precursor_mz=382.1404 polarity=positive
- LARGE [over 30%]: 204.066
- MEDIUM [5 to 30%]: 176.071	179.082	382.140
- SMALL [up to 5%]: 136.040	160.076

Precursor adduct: [M+H]+. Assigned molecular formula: C20H19N3O5. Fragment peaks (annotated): 204.066 C11H10NO3+, 179.082 C9H11N2O2+, 176.071 C10H10NO2+. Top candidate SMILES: NC(=O)C1CN(C(=O)CCCn2c(=O)oc3ccccc32)c2ccccc2O1. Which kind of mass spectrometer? Bruker timsTOF Pro 2. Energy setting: 20 eV. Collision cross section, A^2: 185.3.
